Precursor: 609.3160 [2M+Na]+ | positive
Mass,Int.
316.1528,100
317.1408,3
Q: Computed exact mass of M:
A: 293.1640
Q: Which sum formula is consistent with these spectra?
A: C17H19N5
Q: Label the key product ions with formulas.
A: 316.1528 C17H19N5Na+
Q: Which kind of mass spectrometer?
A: Bruker timsTOF Pro 2
Q: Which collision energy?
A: 40 eV
Q: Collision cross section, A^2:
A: 260.7
